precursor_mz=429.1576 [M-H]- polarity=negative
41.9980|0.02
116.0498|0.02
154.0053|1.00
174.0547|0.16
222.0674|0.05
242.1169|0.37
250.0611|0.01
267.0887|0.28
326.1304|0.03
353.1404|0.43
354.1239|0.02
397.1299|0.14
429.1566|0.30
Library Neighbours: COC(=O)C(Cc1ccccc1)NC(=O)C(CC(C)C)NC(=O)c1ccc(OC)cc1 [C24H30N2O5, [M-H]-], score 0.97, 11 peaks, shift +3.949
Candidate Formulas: C23H27ClN2O4 (-2.5 ppm), C13H28Cl2F4N6O (+2.6 ppm), C16H26F4N4O3S (-3.0 ppm), C20H26F3N2O3P (+3.6 ppm); 91 CHNOPSFCl formulas within 5 ppm
Formula: C23H27ClN2O4
Smiles: COC(=O)C(Cc1ccccc1)NC(=O)C(CC(C)C)NC(=O)c1ccc(Cl)cc1
Name: methyl N-((4-chlorophenyl)carbonyl)leucylphenylalaninate
Instrument: Orbitrap ID-X
Collision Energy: 20% (normalized)
